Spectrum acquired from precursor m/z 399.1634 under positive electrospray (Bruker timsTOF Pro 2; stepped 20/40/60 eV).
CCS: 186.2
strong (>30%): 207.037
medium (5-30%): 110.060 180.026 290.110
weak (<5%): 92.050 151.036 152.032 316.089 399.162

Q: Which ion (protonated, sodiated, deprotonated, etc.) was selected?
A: [M+H]+
Q: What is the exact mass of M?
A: 398.1554
Q: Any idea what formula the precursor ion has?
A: C21H21F2N4O2+
Q: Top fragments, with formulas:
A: 290.110 C15H14F2N3O+; 207.037 C10H5F2N2O+; 110.060 C6H8NO+
Q: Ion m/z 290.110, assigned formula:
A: C15H14F2N3O+
Q: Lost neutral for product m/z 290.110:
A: C6H7NO
Q: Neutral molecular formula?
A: C21H20F2N4O2
Q: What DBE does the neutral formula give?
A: 13
Q: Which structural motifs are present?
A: amide; benzene ring; pyridine; piperidine; pyrazole; aryl fluoride
Q: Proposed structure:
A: Cc1ccc(OC2CCN(C(=O)c3c[nH]nc3-c3c(F)cccc3F)CC2)nc1
